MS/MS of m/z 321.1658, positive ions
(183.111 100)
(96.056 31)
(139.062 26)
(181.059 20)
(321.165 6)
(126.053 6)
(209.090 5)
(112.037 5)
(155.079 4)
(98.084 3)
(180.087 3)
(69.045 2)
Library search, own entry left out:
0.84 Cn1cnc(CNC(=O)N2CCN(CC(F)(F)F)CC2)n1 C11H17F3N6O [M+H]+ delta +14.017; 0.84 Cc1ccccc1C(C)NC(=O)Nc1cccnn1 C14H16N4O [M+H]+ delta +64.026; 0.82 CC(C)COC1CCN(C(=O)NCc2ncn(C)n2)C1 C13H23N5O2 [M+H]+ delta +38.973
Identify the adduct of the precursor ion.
[M+H]+
Possible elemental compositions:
C12H22F2N6S (-3.0 ppm), C14H22F6O (+3.2 ppm), C12H19F3N6O (+4.0 ppm); 32 CHNOPSFCl formulas within 10 ppm
Elemental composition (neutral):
C12H19F3N6O
What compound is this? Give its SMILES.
Cn1cnc(CNC(=O)N2CCCN(CC(F)(F)F)CC2)n1
Molecule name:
N-[(1-methyl-1H-1,2,4-triazol-3-yl)methyl]-4-(2,2,2-trifluoroethyl)-1,4-diazepane-1-carboxamide
MS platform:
Bruker timsTOF Pro 2
Collision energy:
20/40/60 eV combined
